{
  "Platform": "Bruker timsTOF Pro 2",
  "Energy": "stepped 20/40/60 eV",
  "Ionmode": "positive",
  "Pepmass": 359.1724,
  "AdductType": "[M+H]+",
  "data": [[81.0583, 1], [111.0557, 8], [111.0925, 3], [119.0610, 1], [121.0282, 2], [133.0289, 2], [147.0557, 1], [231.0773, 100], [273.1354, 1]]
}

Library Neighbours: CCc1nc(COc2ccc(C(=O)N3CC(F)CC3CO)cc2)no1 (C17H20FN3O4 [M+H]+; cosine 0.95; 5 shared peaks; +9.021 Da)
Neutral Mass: 358.1641
Formula: C18H22N4O4
Precursor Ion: C18H23N4O4+
Fragments: 231.0773 C12H11N2O3+; 111.0557 C5H7N2O+
Rdbe: 10
Smiles: CCc1nc(COc2ccc(C(=O)N3CCNC(=O)CC3C)cc2)no1
